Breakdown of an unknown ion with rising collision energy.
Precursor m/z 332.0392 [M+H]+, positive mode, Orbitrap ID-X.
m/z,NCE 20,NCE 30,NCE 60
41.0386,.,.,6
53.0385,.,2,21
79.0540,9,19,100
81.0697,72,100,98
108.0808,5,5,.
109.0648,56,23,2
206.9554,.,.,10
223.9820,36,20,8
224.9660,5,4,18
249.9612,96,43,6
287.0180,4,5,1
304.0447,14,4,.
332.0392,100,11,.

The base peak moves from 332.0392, C15H15BrN3O+, at the lowest energy to 79.0540, C6H7+, at the highest.
FRAGMENTS: 304.0447 C14H15BrN3+, 249.9612 C9H5BrN3O+, 223.9820 C8H7BrN3+, 206.9554 C8H4BrN2+, 109.0648 C7H9O+, 81.0697 C6H9+, 79.0540 C6H7+, 53.0385 C4H5+
FORMULA: C15H14BrN3O
SMILES: C1(=C)CC(C)(C(=O)Nc2ccc3cc(Br)cnc3n2)C1
